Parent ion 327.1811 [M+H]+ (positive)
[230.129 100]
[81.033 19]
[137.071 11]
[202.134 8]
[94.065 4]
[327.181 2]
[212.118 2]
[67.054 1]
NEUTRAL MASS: 326.1743
FORMULA: C18H22N4O2
RDBE: 10
SMILES: O=C(NCc1ccco1)C1CCCN(c2cc3c(nn2)CCC3)C1
NAME: 1-{5H,6H,7H-cyclopenta[c]pyridazin-3-yl}-N-[(furan-2-yl)methyl]piperidine-3-carboxamide
INSTRUMENT: Orbitrap ID-X
COLLISION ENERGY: NCE 45
